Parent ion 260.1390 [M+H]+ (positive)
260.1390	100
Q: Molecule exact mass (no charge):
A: 259.1321
Q: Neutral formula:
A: C14H17N3O2
Q: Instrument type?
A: Orbitrap ID-X
Q: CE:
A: 20% (normalized)
